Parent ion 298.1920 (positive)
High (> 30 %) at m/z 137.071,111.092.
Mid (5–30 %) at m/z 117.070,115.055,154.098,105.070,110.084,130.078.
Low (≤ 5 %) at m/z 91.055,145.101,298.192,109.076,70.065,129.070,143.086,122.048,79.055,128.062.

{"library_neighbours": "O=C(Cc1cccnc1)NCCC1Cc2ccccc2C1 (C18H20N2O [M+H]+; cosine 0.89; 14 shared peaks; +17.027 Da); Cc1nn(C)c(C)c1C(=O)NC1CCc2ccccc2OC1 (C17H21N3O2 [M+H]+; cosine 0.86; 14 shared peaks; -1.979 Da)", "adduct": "[M+H]+", "formula": "C18H23N3O", "fragments": "154.098 C7H12N3O+, 137.071 C7H9N2O+, 130.078 C10H10+, 117.070 C9H9+, 115.055 C9H7+, 111.092 C6H11N2+, 110.084 C6H10N2+, 105.070 C8H9+", "groups": "amide; benzene ring; pyrazole", "smiles": "Cc1ccccc1C1(CNC(=O)c2c(C)nn(C)c2C)CC1", "instrument": "Bruker timsTOF Pro 2", "collision_energy": "40 eV", "ccs": "177.1"}
